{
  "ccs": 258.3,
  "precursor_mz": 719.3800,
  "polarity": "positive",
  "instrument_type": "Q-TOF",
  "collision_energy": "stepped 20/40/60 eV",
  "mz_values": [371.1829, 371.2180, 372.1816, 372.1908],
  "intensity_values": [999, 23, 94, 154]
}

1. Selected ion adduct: [2M+Na]+
2. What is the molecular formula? C21H24N4O
3. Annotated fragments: 371.1829 C21H24N4NaO+
